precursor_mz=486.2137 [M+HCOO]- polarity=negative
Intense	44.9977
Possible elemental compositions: C25H31NO6 (+0.8 ppm), C21H35F4NS2 (+1.8 ppm), C23H28FN5O3 (-4.8 ppm); 53 CHNOPSFCl formulas within 5 ppm. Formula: C25H31NO6. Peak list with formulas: 44.9977 CHO2-. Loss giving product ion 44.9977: C25H31NO6. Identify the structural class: Steroids and steroid derivatives / Pregnane steroids. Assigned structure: CC(=O)OCC(=O)C12N=C(C)OC1CC1C3CCC4=CC(=O)C=CC4(C)C3C(O)CC12C. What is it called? Deflazacort. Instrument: Orbitrap ID-X. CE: NCE 60.
